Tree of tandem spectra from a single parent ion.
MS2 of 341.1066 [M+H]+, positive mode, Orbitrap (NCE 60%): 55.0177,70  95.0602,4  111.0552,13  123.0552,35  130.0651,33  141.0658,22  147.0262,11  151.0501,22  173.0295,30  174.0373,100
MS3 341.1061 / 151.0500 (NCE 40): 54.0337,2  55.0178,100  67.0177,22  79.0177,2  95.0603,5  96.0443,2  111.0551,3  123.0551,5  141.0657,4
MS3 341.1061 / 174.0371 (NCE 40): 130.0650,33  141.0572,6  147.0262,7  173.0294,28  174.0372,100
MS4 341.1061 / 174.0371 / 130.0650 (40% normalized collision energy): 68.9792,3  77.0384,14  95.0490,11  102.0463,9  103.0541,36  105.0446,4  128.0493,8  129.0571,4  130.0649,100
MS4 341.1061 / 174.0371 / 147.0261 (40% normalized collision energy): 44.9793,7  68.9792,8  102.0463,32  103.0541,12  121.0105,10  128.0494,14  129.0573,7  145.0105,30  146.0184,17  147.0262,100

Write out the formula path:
C17H17N4O2S+, minus C10H10N2S gives C7H7N2O2+
C17H17N4O2S+, minus C7H9N3O2 gives C10H8NS+, minus CS gives C9H8N+
C17H17N4O2S+, minus C7H9N3O2 gives C10H8NS+, minus CHN gives C9H7S+
formula: C17H16N4O2S
smiles: n1(CC(=O)NCc2cccnc2-c2cccs2)cnc(C)cc1=O
